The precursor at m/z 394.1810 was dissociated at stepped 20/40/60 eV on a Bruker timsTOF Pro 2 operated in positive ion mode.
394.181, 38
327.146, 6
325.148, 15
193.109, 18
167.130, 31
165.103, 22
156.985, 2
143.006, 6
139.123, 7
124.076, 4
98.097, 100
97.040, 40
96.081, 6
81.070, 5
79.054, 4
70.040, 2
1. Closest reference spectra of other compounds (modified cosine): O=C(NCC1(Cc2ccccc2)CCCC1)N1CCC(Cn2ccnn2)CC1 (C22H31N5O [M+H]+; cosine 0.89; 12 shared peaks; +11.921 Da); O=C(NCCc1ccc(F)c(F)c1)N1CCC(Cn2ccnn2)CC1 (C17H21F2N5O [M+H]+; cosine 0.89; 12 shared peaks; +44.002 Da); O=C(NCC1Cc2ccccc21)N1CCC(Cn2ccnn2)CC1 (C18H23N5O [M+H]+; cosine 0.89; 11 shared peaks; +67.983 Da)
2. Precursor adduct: [M+H]+
3. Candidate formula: C19H25ClFN5O
4. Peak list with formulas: 167.130 C8H15N4+, 98.097 C6H12N+, 97.040 C4H5N2O+
5. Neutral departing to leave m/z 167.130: C11H11ClFNO
6. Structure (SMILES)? CC(C)(CNC(=O)N1CCC(Cn2ccnn2)CC1)c1ccc(F)cc1Cl
